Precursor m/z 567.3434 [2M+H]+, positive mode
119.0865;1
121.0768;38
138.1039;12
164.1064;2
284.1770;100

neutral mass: 283.1685
formula: C17H21N3O
fragments: 284.1770 C17H22N3O+, 138.1039 C7H12N3+, 121.0768 C7H9N2+
rdbe: 9
smiles: CCC(C(=O)NC1CCc2cn[nH]c2C1)c1ccccc1
instrument: Bruker timsTOF Pro 2
collision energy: 40 eV
ccs: 229.9
